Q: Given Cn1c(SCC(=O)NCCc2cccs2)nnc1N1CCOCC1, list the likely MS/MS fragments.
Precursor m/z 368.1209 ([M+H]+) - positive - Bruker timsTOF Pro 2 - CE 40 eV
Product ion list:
{(86.060, 20) C4H8NO+ | (111.027, 131) C6H7S+ | (112.075, 25) | (114.055, 233) | (127.087, 129) | (168.077, 1000) | (169.109, 31) C7H13N4O+ | (199.065, 73) C7H11N4OS+ | (241.076, 231) C9H13N4O2S+}
